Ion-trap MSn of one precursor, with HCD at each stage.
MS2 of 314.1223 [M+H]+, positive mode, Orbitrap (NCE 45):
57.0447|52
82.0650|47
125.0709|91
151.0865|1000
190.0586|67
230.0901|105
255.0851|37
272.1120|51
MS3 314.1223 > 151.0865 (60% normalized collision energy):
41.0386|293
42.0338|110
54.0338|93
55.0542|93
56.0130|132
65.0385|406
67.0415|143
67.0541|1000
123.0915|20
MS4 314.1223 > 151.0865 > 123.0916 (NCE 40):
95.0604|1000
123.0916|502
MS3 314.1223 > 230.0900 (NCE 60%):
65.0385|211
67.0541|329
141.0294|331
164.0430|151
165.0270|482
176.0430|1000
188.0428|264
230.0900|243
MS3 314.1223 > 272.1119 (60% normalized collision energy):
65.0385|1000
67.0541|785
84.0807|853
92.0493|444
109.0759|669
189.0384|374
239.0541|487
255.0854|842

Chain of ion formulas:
C13H15F3N5O+ -(C5H4F3N3)-> C8H11N2O+ -(CO)-> C7H11N2+
C13H15F3N5O+ -(C3H4N2O)-> C10H11F3N3+
C13H15F3N5O+ -(C2H2O)-> C11H13F3N5+
Molecular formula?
C13H14F3N5O
Enter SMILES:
Cc1nnc(C2CCCN(c3nccc(C(F)(F)F)n3)C2)o1
